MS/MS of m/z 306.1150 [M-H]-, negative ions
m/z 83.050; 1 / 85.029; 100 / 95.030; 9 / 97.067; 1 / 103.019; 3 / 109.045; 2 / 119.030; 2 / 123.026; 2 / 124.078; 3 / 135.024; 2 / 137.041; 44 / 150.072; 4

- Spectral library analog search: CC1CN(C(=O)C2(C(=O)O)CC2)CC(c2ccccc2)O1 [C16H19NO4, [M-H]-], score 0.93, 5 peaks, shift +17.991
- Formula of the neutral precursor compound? C16H18FNO4
- Peak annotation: 150.072 C9H9FN-; 137.041 C8H6FO-; 95.030 C6H4F-; 85.029 C4H5O2-
- Structure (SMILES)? CC1CN(C(=O)C2CC2C(=O)O)CC(c2ccc(F)cc2)O1
- MS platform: Bruker timsTOF Pro 2
- Which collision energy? 40 eV
- CCS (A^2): 180.0
